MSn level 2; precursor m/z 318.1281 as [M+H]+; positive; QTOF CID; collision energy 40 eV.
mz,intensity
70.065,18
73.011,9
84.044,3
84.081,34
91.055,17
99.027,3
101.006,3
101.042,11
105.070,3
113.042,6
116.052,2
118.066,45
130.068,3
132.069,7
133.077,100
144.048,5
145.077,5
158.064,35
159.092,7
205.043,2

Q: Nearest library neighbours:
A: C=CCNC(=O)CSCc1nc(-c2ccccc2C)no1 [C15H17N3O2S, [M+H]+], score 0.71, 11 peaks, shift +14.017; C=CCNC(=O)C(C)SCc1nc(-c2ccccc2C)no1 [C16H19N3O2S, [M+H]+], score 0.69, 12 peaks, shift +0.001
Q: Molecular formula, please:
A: C16H19N3O2S
Q: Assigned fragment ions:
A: 158.064 C7H12NOS+, 133.077 C8H9N2+, 91.055 C7H7+, 84.081 C5H10N+, 70.065 C4H8N+
Q: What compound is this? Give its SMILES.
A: C=CCNC(=O)C(C)SCc1nc(-c2ccc(C)cc2)no1
